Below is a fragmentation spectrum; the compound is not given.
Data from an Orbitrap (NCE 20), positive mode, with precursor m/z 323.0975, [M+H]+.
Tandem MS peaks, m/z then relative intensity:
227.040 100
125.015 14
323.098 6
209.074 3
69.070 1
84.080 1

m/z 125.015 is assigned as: C7H6Cl+. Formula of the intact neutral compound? C16H19ClN2OS. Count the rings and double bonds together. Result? 8. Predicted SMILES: O=C(C1CCCC1)N1CCN=C1SCc1ccc(Cl)cc1.
